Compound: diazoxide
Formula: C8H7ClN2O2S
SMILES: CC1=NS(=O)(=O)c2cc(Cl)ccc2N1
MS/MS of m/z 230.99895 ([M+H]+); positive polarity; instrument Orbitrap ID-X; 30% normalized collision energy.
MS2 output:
moz = 126.01007 I = 100, moz = 142.00507 I = 46, moz = 144.02072 I = 18, moz = 152.95076 I = 3, moz = 230.99890 I = 14.
